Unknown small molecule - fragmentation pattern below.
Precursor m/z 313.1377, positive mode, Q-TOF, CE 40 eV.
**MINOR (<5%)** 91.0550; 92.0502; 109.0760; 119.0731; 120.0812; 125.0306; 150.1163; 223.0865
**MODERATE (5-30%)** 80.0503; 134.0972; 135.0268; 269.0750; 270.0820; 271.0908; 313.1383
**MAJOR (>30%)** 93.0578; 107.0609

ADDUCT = [M+H]+
FORMULA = C18H20N2OS
SMILES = C(=O)(NC(c1ccncc1)C(C)C)C1CSc2ccccc21
